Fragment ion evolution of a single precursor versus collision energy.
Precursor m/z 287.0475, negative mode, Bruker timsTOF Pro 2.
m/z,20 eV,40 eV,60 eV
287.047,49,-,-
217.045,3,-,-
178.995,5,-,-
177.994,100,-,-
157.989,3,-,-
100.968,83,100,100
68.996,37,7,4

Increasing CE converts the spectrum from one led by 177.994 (C6H3F3NS-) to one led by 100.968 (CF3S-).
- What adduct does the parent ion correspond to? [M-H]-
- Exercise: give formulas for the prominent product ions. 177.994 C6H3F3NS-; 100.968 CF3S-; 68.996 CF3-
- What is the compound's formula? C12H11F3N2OS
- Inferred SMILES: O=C(NC1CC=CC1)c1cccnc1SC(F)(F)F
